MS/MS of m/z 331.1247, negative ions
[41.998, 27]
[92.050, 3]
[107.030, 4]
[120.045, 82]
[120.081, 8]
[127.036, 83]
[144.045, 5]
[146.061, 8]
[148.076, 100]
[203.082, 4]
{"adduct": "[M-H]-", "neutral_mass": "332.1336", "formula": "C18H18F2N2O2", "fragments": "148.076 C9H10NO-, 127.036 C7H5F2-, 120.081 C8H10N-, 120.045 C7H6NO-, 41.998 CNO-", "diagnostic_ions": "41.998 = cyanate", "smiles": "N(CCc1cccc(F)c1F)C(=O)c1cc(=O)[nH]c2c1CCCC2", "instrument": "Orbitrap ID-X", "collision_energy": "60% (normalized)"}
